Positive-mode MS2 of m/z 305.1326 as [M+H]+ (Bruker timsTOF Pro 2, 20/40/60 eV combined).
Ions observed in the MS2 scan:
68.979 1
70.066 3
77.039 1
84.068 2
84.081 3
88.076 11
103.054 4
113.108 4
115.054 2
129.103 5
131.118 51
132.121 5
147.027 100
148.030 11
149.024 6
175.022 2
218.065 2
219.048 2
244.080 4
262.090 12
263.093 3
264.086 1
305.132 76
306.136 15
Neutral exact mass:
304.1245
Assign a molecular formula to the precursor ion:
C16H21N2O2S+
What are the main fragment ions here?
262.090 C14H16NO2S+, 147.027 C9H7S+, 131.118 C6H15N2O+, 129.103 C6H13N2O+, 88.076 C4H10NO+
The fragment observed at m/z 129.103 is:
C6H13N2O+
Product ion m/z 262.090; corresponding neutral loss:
C2H5N
What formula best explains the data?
C16H20N2O2S
Rings/DBs:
8
Detected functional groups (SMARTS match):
amide, alcohol, tertiary amine, benzene ring, piperazine, thiophene
Assigned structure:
O=C(Cc1csc2ccccc12)N1CCN(CCO)CC1
Known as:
2-(1-benzothiophen-3-yl)-1-[4-(2-hydroxyethyl)piperazin-1-yl]ethan-1-one
